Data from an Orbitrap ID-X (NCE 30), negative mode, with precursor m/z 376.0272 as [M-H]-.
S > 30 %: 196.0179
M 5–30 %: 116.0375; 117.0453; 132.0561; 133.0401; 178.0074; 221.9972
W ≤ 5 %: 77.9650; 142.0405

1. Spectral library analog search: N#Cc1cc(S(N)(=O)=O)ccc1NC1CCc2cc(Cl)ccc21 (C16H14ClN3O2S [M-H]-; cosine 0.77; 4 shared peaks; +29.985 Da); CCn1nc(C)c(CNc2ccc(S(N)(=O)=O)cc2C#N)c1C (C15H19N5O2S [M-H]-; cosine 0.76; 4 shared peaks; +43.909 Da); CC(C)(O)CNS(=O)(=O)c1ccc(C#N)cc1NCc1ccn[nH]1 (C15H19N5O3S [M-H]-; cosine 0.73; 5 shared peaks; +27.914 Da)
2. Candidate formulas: C12H16Cl2F3N3OS (+0.4 ppm), C13H13F6NOS2 (+0.5 ppm), C15H12ClN5O3S (-1.2 ppm); 81 CHNOPSFCl formulas within 5 ppm
3. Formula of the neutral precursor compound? C15H12ClN5O3S
4. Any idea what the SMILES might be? O=C(Cc1ccc(Cl)cc1)NS(=O)(=O)c1cccc(-n2cnnn2)c1
